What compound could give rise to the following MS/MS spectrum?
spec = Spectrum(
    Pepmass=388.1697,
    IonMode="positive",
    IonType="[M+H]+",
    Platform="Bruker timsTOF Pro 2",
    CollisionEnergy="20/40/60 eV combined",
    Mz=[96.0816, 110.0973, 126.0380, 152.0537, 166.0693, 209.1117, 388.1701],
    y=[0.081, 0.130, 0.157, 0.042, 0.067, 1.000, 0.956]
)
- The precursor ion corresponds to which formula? C20H26N3O3S+
- Peak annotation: 209.1117 C11H17N2S+, 166.0693 C9H12NS+, 152.0537 C8H10NS+, 126.0380 C6H8NS+, 110.0973 C7H12N+, 96.0816 C6H10N+
- What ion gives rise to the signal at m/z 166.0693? C9H12NS+
- What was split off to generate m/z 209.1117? C9H9NO3
- Suggest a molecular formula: C20H25N3O3S
- Note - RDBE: 10
- Annotation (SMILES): Cc1csc(C2CCCN(C(C)C(=O)NCc3ccc(C(=O)O)cc3)C2)n1
